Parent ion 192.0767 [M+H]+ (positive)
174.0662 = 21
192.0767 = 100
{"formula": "C9H9N3O2", "fragments": "174.0662 C9H8N3O+", "rdbe": "7", "groups": "carboxylic acid; pyrazole; pyrimidine", "smiles": "Cc1nc2ccnn2c(C)c1C(=O)O", "instrument": "Orbitrap ID-X", "collision_energy": "NCE 20"}
